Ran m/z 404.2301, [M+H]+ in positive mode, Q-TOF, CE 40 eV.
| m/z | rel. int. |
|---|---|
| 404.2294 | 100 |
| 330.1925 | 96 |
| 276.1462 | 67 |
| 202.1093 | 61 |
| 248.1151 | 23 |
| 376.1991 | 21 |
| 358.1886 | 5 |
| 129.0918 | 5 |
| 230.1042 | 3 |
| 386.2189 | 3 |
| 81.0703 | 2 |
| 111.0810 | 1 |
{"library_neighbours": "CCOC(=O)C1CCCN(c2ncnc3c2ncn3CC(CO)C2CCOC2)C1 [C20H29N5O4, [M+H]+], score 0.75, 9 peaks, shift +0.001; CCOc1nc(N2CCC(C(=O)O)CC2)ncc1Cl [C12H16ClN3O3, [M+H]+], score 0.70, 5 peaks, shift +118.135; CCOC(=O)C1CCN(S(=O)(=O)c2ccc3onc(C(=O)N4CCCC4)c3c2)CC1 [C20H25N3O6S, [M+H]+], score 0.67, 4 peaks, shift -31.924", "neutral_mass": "403.2220", "formula": "C20H29N5O4", "fragments": "376.1991 C18H26N5O4+, 358.1886 C18H24N5O3+, 330.1925 C17H24N5O2+, 276.1462 C13H18N5O2+, 248.1151 C11H14N5O2+, 230.1042 C11H12N5O+, 202.1093 C10H12N5+, 129.0918 C7H13O2+", "name": "ethyl 1-(9-{[4-(hydroxymethyl)oxan-4-yl]methyl}-9H-purin-6-yl)-3-methylpyrrolidine-3-carboxylate", "smiles": "CCOC(=O)C1(C)CCN(c2ncnc3c2ncn3CC2(CO)CCOCC2)C1"}
